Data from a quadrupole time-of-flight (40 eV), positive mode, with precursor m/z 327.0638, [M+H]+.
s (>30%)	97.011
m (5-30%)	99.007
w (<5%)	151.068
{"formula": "C14H15FN2O2S2", "fragments": "151.068 C8H8FN2+", "smiles": "O=S1(=O)CCCN1c1cc(NCc2ccsc2)ccc1F"}
